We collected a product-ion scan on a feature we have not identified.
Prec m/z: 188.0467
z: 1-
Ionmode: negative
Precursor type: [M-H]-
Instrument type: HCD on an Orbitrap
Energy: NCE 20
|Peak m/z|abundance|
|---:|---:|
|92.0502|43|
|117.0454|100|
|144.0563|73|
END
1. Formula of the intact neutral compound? C9H7N3O2
2. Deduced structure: O=C(O)c1cnn(-c2ccccc2)n1
